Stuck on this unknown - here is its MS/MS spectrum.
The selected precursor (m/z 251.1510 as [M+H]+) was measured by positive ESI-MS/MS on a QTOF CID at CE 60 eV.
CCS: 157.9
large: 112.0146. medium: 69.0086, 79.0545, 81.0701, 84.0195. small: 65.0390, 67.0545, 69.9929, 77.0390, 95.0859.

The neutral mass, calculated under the [M+H]+ assumption, is 251.1510 - 1.0073 = 250.1437 Da.
Within 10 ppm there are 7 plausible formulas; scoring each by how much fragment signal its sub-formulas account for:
C12H18N4O2 +3.0 ppm, 100%
C10H23N2O3P -3.6 ppm, 84%
C11H23ClN2O2 -4.3 ppm, 63%
On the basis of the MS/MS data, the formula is C12H18N4O2 (+3.0 ppm; 6 rings and double bonds).
Main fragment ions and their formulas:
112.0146 C3H2N3O2+, loss of C9H17N
84.0195 C2H2N3O+, loss of C10H17NO
81.0701 C6H9+, loss of C6H10N4O2
79.0545 C6H7+, loss of C6H12N4O2
77.0390 C6H5+, loss of C6H14N4O2
69.0086 C2HN2O+, loss of C10H18N2O
67.0545 C5H7+, loss of C7H12N4O2
Which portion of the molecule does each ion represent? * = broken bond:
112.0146 *C(=O)c1nc(=O)[nH][nH]1
84.0195 *c1nc(=O)[nH][nH]1
81.0701 *C1(*)CCCCC1
79.0545 *C1(*)CCCCC1
We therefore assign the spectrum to O=C(c1nc(=O)[nH][nH]1)N1CCC2(CCCCC2)C1, a compound of formula C12H18N4O2.
